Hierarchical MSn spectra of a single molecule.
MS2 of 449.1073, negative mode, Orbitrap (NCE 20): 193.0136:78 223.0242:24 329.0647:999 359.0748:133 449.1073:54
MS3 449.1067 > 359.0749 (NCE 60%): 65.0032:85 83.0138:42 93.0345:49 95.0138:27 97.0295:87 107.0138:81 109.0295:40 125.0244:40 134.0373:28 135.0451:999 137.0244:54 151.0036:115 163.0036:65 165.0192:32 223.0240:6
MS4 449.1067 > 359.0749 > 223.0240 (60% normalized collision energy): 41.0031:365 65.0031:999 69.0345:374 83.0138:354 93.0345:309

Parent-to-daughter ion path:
C21H21O11- -(C3H6O3)-> C18H15O8- -(C8H8O2)-> C10H7O6-
Adduct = [M-H]-
Formula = C21H22O11
Class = Phenylpropanoids and polyketides > Flavonoids > Flavonoid glycosides
Np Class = Shikimates and Phenylpropanoids / Flavonoids
Smiles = O=C1CC(c2ccc(O)c(O)c2)Oc2cc(O)c(C3OC(CO)C(O)C(O)C3O)c(O)c21
Name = 2-(3,4-dihydroxyphenyl)-5,7-dihydroxy-6-[3,4,5-trihydroxy-6-(hydroxymethyl)oxan-2-yl]-2,3-dihydrochromen-4-one
Reported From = Aspalathus linearis
